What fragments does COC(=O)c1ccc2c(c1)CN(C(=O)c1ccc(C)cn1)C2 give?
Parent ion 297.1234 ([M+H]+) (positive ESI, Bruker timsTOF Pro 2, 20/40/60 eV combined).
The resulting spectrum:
297.124 [57%] C17H17N2O3+ | 179.071 [3%] | 176.071 [4%] C10H10NO2+
120.045 [33%] C7H6NO+ | 110.060 [3%] | 92.050 [100%] C6H6N+
65.039 [5%]
